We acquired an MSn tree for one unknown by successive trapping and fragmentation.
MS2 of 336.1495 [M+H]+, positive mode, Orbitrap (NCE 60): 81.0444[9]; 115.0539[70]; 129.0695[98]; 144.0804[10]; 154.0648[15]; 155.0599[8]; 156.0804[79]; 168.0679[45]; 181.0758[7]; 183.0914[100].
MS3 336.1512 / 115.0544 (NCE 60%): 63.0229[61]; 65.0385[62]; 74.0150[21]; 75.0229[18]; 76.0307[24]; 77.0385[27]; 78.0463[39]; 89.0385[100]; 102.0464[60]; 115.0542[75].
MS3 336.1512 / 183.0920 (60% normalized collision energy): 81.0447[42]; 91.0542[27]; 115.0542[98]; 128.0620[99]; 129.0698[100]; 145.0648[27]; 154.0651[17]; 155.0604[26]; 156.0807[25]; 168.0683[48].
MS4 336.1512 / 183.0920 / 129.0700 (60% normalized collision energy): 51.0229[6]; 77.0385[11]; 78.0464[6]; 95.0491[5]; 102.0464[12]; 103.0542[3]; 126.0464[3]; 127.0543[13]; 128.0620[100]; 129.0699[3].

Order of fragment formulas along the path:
C20H19FN3O+, minus C11H12FN3O gives C9H7+
C20H19FN3O+, minus C8H8FNO gives C12H11N2+, minus C2H2N2 gives C10H9+
1. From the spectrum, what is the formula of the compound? C20H18FN3O
2. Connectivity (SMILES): O=C(Cc1ccccc1F)N1CCc2[nH]cnc2C1c1ccccc1
3. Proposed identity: 2-(2-FLUOROPHENYL)-1-{4-PHENYL-1H,4H,5H,6H,7H-IMIDAZO[4,5-C]PYRIDIN-5-YL}ETHAN-1-ONE
